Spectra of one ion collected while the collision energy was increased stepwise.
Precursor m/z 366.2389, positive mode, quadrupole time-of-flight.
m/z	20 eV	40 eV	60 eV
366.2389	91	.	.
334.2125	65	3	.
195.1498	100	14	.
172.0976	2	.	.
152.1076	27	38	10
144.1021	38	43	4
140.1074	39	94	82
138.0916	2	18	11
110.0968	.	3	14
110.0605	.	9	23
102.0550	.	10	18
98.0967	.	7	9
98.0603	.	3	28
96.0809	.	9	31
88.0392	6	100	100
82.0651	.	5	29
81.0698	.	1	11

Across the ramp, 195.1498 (C11H19N2O+) is the base peak at the low end and 88.0392 (C3H6NO2+) at the high end.
The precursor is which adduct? [M+H]+. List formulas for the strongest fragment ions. 334.2125 C18H28N3O3+, 195.1498 C11H19N2O+, 152.1076 C9H14NO+, 144.1021 C7H14NO2+, 140.1074 C8H14NO+, 138.0916 C8H12NO+, 110.0968 C7H12N+, 110.0605 C6H8NO+. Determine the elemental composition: C19H31N3O4. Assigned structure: COC(=O)NC(CC(C)C)C(=O)N1CCC2C(CCC(=O)N2C2CC2)C1.
